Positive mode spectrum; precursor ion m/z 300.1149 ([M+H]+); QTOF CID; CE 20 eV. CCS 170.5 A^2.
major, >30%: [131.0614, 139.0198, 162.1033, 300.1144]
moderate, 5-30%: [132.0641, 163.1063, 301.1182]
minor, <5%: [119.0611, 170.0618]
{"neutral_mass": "299.1070", "candidate_formulas": "C16H14FN3O2 (+2.1 ppm), C9H22N3O4PS (+2.5 ppm), C8H19ClFN7S (-6.3 ppm); 32 CHNOPSFCl formulas within 10 ppm", "formula": "C16H14FN3O2", "fragments": "170.0618 C8H9FNO2+; 139.0198 C7H4FO2+", "smiles": "CN(Cc1nc2ccccc2[nH]1)C(=O)c1ccc(O)cc1F"}
